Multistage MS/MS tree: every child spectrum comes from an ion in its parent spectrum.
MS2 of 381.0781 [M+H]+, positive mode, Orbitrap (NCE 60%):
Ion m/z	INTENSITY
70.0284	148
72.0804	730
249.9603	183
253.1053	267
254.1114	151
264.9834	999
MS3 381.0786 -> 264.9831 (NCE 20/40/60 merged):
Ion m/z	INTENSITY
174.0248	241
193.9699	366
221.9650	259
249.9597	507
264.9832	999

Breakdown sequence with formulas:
C16H18ClN4O3S+ -(C5H12N2O)-> C11H6ClN2O2S+
formula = C16H17ClN4O3S
smiles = n1ccc(C(=O)N(CCN(C)C)c2nc3c(OC)ccc(Cl)c3s2)o1
